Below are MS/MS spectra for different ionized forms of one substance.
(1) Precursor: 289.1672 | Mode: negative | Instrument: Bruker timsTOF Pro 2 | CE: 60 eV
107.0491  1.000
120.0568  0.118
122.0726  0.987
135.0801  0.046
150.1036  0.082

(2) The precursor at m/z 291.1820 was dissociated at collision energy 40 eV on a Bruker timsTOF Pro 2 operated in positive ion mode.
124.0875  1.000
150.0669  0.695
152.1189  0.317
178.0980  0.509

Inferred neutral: 290.1745 from 289.1672 as [M-H]-, 290.1747 from 291.1820 as [M+H]+
FORMULA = C15H22N4O2
FRAGMENTS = from the [M-H]- precursor, 150.1036 C8H12N3-; 122.0726 C6H8N3-; 120.0568 C6H6N3-; 107.0491 C7H7O-
SMILES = Cn1nc(C2CCC2)cc1NC(=O)NC1CC2CCC1O2
